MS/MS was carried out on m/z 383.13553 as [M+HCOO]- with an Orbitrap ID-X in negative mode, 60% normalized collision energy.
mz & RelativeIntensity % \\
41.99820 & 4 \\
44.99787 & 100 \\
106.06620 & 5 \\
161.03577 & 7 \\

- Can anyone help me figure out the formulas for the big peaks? 161.03577 C8H5N2O2-, 106.06620 C7H8N-, 41.99820 CNO-
- Give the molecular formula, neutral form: C18H18N4O3
- What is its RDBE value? 12
- Annotation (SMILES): Cc1cccc(NC(=O)NCCn2nc(-c3ccco3)ccc2=O)c1
